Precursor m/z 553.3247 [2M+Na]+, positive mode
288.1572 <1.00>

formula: C15H23NO3
fragments: 288.1572 C15H23NNaO3+
instrument: Bruker timsTOF Pro 2
collision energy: 20 eV
ccs: 237.9
